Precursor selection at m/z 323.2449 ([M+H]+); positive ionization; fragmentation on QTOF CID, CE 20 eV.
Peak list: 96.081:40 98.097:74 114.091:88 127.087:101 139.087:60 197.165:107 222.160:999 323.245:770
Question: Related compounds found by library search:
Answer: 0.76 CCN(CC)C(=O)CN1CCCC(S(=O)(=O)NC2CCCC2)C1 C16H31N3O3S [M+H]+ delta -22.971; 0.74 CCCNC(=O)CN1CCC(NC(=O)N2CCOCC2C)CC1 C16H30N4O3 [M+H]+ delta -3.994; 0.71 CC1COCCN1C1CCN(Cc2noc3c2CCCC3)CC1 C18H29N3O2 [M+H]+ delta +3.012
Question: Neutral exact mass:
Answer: 322.2369
Question: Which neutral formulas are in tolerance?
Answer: C17H30N4O2 (+2.3 ppm), C15H35N2O3P (-2.8 ppm), C10H27FN10O (+7.1 ppm), C14H34N4O2S (-8.1 ppm), C12H28F2N8 (-8.9 ppm); 11 CHNOPSFCl formulas within 10 ppm
Question: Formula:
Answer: C17H30N4O2
Question: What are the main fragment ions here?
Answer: 222.160 C12H20N3O+; 197.165 C11H21N2O+; 127.087 C6H11N2O+; 114.091 C6H12NO+; 98.097 C6H12N+
Question: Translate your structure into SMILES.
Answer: CC(C)Cc1noc(CN2CCCC2CN2CCCC2CO)n1
